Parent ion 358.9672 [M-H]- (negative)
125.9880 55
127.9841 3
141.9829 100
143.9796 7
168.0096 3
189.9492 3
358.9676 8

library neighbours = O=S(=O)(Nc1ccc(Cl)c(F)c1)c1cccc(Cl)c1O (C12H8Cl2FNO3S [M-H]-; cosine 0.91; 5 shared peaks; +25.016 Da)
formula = C13H10Cl2N2O4S
smiles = NC(=O)c1cc(NS(=O)(=O)c2cccc(Cl)c2O)ccc1Cl
name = 2-chloro-5-(3-chloro-2-hydroxybenzenesulfonamido)benzamide
instrument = Bruker timsTOF Pro 2
collision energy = 40 eV
ccs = 169.5
